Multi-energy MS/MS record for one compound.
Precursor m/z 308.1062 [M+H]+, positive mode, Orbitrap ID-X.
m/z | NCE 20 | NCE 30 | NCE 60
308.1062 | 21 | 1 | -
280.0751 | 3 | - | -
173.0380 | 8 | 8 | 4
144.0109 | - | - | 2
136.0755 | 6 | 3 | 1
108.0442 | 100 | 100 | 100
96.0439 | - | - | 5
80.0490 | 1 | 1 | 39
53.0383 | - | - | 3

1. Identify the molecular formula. C14H17N3O3S
2. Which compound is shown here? N-[(2-ETHOXYPYRIDIN-3-YL)METHYL]-N-METHYLPYRIDINE-3-SULFONAMIDE
3. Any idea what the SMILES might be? CCOc1ncccc1CN(C)S(=O)(=O)c1cccnc1
